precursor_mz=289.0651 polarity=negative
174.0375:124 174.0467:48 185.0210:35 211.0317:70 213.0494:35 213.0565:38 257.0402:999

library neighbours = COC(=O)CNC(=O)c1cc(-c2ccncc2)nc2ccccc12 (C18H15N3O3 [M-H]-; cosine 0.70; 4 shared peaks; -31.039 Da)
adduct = [M-H]-
formula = C14H14N2O3S
groups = ester, amide, methoxy, pyridine, thiophene
smiles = COC(=O)CNC(=O)c1ccc(-c2ccsc2)nc1C
name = methyl 2-{[2-methyl-6-(thiophen-3-yl)pyridin-3-yl]formamido}acetate
instrument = Bruker timsTOF Pro 2
collision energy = stepped 20/40 eV
ccs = 172.7
